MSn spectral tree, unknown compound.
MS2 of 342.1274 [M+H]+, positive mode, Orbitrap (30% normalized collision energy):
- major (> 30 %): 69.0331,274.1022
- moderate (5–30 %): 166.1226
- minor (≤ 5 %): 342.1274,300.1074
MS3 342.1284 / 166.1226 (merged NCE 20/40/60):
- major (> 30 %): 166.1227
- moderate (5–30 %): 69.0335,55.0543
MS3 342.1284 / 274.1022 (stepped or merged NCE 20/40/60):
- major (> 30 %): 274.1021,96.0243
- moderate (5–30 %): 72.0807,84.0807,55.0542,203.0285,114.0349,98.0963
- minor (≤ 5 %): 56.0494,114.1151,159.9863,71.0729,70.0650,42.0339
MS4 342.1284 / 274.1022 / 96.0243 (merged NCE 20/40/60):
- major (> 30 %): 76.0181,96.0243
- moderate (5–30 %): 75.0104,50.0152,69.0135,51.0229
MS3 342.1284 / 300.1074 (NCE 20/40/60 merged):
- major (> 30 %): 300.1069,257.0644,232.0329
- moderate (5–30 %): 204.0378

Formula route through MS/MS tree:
C15H21FN3O3S+, minus C5H5FN2O2S gives C10H16NO+
C15H21FN3O3S+, minus C4H4O gives C11H17FN3O2S+, minus C6H14N2O2S gives C5H3FN+
C15H21FN3O3S+, minus CH2N2 gives C14H19FNO3S+
Q: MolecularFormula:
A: C15H20FN3O3S
Q: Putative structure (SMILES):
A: O=C(C1CC1)N1CCN(S(=O)(=O)c2cncc(F)c2)C(C)(C)C1
